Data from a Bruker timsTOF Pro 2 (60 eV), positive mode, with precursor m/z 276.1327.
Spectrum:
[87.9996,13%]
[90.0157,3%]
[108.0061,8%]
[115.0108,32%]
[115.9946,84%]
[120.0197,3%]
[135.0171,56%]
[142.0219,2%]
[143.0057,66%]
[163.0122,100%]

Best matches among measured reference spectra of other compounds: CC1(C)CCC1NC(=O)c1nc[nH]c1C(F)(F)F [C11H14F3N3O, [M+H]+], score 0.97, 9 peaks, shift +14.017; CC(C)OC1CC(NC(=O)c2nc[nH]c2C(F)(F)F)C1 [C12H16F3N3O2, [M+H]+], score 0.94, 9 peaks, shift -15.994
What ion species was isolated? [M+H]+
Possible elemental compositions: C10H21F3NO2P (-2.8 ppm), C12H16F3N3O (+3.2 ppm), C10H13N9O (+4.1 ppm), C10H21N5S2 (+5.8 ppm), C6H19ClFN7O2 (-6.7 ppm); 17 CHNOPSFCl formulas within 10 ppm
What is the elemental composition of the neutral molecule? C12H16F3N3O
Fragmentation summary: 163.0122 C5H2F3N2O+; 143.0057 C5HF2N2O+; 135.0171 C4H2F3N2+; 120.0197 C5H2N3O+; 115.0108 C4HF2N2+
RDBE: 5
What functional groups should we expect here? amide; imidazole; trifluoromethyl
Which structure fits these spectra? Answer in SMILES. CC1(C)CCC(NC(=O)c2nc[nH]c2C(F)(F)F)C1
